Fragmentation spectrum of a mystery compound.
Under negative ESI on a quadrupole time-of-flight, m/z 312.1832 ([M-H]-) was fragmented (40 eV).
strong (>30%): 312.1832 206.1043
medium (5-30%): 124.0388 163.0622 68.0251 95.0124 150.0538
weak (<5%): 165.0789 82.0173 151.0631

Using [M-H]-, the arithmetic 312.1832 + 1.0073 gives 313.1905 Da for M.
10 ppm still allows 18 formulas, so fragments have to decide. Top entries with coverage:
C17H23N5O +0.7 ppm, 100%
C14H24FN5O2 -3.0 ppm, 100%
C15H28N3O2P -4.6 ppm, 96%
C12H23F4N5 +4.8 ppm, 95%
C16H27NO5 +5.0 ppm, 82%
Candidate C17H23N5O preferred (+0.7 ppm, RDBE 9); candidates such as C14H24FN5O2 achieve the same coverage only with more heteroatom kinds.
MS2 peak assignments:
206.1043 C9H12N5O-, loss of C8H10
163.0622 C7H7N4O-, loss of C10H15N
150.0538 C6H6N4O-, loss of C11H16N
124.0388 C4H4N4O-, loss of C13H18N
95.0124 C3HN3O-, loss of C14H21N2
68.0251 C2H2N3-, loss of C15H20N2O
Portions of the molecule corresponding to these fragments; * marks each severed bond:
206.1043 *N1CCC(CNC(=O)c2c[nH]nn2)CC1
124.0388 *CNC(=O)c1c[nH]nn1
95.0124 *C(=O)c1c[nH]nn1
68.0251 *c1c[nH]nn1
It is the C17H23N5O compound drawn as c1cc(C)ccc1CN1CCC(CNC(=O)c2c[nH]nn2)CC1.
